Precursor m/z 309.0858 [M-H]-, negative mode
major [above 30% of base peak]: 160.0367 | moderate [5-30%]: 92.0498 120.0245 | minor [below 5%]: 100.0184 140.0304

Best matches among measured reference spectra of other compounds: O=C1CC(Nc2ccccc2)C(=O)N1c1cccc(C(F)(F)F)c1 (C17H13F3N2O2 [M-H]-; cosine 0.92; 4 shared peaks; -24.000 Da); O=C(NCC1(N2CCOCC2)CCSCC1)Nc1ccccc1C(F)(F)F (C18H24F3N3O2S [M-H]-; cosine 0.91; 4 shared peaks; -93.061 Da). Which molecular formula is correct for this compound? C15H13F3N2O2. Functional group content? carbamate, benzene ring, pyridine, trifluoromethyl. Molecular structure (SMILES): c1(C(F)(F)F)cccc(NC(=O)OCCc2ccccn2)c1. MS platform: Orbitrap ID-X. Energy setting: 60% (normalized).
